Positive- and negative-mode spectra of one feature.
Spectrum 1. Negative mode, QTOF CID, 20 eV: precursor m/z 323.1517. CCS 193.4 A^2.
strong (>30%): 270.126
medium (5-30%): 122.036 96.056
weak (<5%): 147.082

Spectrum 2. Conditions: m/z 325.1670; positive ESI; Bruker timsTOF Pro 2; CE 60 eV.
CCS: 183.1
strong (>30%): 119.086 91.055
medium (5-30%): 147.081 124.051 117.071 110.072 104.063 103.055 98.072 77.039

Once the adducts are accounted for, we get 324.1590 from 323.1517 as [M-H]-, 324.1597 from 325.1670 as [M+H]+.
Proposed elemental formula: C18H20N4O2
Assign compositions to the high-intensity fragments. from the [M-H]- precursor, 270.126 C15H16N3O2-, 122.036 C5H4N3O-, 96.056 C4H6N3-
Putative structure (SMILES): c1(C)cc2c(cc1C)OC(C(=O)Nc1cc(C)nn1CCC#N)C2
